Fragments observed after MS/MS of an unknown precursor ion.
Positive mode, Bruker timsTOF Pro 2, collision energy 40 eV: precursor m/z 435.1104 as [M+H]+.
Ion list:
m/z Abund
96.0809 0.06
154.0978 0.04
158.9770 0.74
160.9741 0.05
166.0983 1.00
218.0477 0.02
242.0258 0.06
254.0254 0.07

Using [M+H]+, the arithmetic 435.1104 - 1.0073 gives 434.1031 Da for M.
Mass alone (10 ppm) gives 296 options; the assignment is C19H20Cl2N6O2, error +1.5 ppm, RDBE 12.
Assign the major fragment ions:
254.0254 C11H10Cl2N3+, loss of C8H11N3O2
242.0258 C10H10Cl2N3+, loss of C9H11N3O2
166.0983 C8H12N3O+, loss of C11H9Cl2N3O
158.9770 C7H5Cl2+, loss of C12H16N6O2
154.0978 C7H12N3O+, loss of C12H9Cl2N3O
Structural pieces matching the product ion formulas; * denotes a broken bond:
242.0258 *Nc1ccnn1Cc1cccc(Cl)c1Cl
166.0983 *Cn1nc2n(c1=O)CCCCC2
158.9770 *Cc1cccc(Cl)c1Cl
154.0978 *n1nc2n(c1=O)CCCCC2
Record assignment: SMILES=O=C(Cn1nc2n(c1=O)CCCCC2)Nc1ccnn1Cc1cccc(Cl)c1Cl; formula=C19H20Cl2N6O2
